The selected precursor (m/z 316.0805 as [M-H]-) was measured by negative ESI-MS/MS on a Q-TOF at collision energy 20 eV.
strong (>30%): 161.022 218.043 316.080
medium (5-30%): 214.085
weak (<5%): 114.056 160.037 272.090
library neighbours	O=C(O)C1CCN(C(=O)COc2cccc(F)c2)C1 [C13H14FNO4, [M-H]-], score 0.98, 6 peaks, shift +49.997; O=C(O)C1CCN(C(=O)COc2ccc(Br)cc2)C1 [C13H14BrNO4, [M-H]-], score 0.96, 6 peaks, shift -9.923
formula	C14H14F3NO4
smiles	O=C(O)C1CCN(C(=O)COc2cccc(C(F)(F)F)c2)C1
